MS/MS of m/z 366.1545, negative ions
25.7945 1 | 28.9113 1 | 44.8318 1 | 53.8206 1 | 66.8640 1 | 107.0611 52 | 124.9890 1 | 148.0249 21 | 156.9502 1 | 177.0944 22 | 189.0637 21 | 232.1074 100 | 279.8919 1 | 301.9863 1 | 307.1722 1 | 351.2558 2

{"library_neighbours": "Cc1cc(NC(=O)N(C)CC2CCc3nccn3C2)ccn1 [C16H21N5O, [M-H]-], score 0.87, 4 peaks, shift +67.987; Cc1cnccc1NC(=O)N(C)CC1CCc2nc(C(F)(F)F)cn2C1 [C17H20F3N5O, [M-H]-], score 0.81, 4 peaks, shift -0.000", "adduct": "[M-H]-", "candidate_formulas": "C17H20F3N5O (-0.6 ppm), C12H26N5O6P (-0.8 ppm), C19H24ClF2N3 (-2.5 ppm), C9H21F4N7O4 (+7.2 ppm), C14H23F6NO3 (+9.7 ppm); 63 CHNOPSFCl formulas within 10 ppm", "formula": "C17H20F3N5O", "groups": "urea; pyridine; imidazole; trifluoromethyl", "smiles": "Cc1cc(NC(=O)N(C)CC2CCc3nc(C(F)(F)F)cn3C2)ccn1", "name": "3-methyl-1-(2-methylpyridin-4-yl)-3-{[2-(trifluoromethyl)-5H,6H,7H,8H-imidazo[1,2-a]pyridin-6-yl]methyl}urea", "instrument": "Bruker timsTOF Pro 2", "collision_energy": "40 eV", "ccs": "199.0"}
